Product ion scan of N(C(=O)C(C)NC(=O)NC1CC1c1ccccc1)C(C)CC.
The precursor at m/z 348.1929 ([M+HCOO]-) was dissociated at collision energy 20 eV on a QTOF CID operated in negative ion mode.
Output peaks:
143.1189[24] / 169.0979[100] / 302.1873[19]
CCS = 189.7
